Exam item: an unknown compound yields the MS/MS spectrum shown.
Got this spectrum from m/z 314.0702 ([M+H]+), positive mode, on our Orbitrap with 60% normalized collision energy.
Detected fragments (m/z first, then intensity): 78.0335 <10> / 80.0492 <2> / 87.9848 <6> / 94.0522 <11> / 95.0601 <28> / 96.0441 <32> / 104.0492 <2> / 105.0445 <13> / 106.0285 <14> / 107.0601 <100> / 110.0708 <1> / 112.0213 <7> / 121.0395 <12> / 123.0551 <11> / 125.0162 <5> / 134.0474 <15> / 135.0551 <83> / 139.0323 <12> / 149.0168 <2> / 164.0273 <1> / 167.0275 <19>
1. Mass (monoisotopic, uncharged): 313.0633
2. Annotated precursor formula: C14H12N5O2S+
3. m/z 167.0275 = C7H7N2OS+
4. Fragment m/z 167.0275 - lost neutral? C7H5N3O
5. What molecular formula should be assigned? C14H11N5O2S
6. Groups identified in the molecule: amide; thioether; pyridine
7. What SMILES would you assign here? O=C(CSc1nnc(-c2cccnc2)o1)Nc1ccccn1
